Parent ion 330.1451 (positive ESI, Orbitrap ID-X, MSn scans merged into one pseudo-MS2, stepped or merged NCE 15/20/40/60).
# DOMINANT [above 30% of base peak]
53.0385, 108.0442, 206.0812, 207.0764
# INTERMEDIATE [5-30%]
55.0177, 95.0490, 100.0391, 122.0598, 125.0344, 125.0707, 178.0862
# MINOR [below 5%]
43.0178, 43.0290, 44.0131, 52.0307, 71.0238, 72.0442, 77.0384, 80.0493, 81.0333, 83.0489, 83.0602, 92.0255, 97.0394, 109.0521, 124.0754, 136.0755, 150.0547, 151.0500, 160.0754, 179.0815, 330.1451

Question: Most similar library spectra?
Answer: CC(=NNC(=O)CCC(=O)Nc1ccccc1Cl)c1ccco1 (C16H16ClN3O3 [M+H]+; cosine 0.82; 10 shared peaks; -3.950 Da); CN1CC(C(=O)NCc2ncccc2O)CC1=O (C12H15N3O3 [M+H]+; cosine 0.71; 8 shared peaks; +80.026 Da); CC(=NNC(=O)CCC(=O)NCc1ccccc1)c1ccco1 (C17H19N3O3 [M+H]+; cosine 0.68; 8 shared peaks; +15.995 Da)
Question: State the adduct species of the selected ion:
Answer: [M+H]+
Question: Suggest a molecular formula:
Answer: C17H19N3O4
Question: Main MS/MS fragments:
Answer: 207.0764 C10H11N2O3+, 206.0812 C11H12NO3+, 125.0707 C6H9N2O+, 122.0598 C7H8NO+, 108.0442 C6H6NO+, 100.0391 C4H6NO2+, 55.0177 C3H3O+, 53.0385 C4H5+
Question: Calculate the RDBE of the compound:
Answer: 10
Question: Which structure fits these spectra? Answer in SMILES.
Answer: COc1ccc(NC(=O)CCC(=O)NN=Cc2ccc(C)o2)cc1
